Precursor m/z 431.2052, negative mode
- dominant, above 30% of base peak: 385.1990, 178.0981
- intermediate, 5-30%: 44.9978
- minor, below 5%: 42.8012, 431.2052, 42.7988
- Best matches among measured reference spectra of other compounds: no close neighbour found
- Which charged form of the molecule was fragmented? [M+HCOO]-
- What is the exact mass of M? 386.2066
- Composition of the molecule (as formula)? C19H26N6O3
- Identify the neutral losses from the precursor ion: CH2O2 (formic acid from the adduct) to 385.1990
- Enter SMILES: C1COCCN1c1ccc(NC(=O)NC2CCCOC2c2cnn(C)c2)cn1
- Instrument: Orbitrap ID-X
- Collision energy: NCE 15%
